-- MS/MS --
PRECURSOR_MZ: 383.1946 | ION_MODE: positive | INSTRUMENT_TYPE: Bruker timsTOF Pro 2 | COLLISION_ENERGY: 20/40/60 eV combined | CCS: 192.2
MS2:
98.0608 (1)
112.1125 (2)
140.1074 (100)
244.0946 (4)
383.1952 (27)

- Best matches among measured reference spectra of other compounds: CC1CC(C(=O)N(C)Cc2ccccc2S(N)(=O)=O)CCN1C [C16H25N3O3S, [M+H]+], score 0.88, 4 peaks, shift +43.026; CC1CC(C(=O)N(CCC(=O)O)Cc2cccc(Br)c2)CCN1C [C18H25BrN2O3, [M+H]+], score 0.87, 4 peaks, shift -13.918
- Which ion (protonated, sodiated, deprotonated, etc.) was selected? [M+Na]+
- Formula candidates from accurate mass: C15H31F3N2O2S (-1.3 ppm), C20H28N2O4 (+1.3 ppm), C19H31F2O2P (+6.7 ppm), C12H29FN4O7 (+9.3 ppm), C23H30ClF (+9.4 ppm); 40 CHNOPSFCl formulas within 10 ppm
- Chemical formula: C20H28N2O4
- Composition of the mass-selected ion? C20H28N2NaO4+
- Which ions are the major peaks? 244.0946 C12H15NNaO3+; 140.1074 C8H14NO+
- What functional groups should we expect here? ester; amide; lactam; benzene ring
- Translate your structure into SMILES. CC(C)(C)C(=O)Nc1cccc(C(=O)OCCN2CCCCCC2=O)c1
- State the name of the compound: 2-(2-oxoazepan-1-yl)ethyl 3-(2,2-dimethylpropanamido)benzoate
